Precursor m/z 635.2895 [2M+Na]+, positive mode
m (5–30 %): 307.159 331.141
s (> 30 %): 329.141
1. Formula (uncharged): C15H22N4OS
2. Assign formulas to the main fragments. 329.141 C15H22N4NaOS+
3. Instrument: Bruker timsTOF Pro 2
4. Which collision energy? 20 eV
5. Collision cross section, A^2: 250.8
